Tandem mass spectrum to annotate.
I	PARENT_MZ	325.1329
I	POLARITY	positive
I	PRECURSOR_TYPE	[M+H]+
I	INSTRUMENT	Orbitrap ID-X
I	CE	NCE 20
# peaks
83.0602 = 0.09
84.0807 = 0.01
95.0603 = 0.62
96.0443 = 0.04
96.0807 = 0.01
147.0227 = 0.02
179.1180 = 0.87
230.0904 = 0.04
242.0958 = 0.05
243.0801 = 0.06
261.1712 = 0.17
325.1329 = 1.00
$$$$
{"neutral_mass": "324.1256", "precursor_ion": "C14H21N4O3S+", "fragments": "243.0801 C10H15N2O3S+, 242.0958 C10H16N3O2S+, 179.1180 C10H15N2O+, 96.0443 C5H6NO+, 95.0603 C5H7N2+, 83.0602 C4H7N2+", "formula": "C14H20N4O3S", "rdbe": "7", "groups": "sulfone; tertiary amine; piperidine; imidazole", "smiles": "Cc1cc(CN2CCC(S(=O)(=O)c3nccn3C)CC2)on1"}
